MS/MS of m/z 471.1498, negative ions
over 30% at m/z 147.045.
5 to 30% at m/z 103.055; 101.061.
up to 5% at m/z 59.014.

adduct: [M-H]-
formula: C21H28O12
class: Cinnamic acid esters
smiles: O=C(C=Cc1ccccc1)OC1C(CO)OC(CO)(OC2OC(CO)C(O)C(O)C2O)C1O
instrument: Orbitrap ID-X
collision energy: NCE 60%
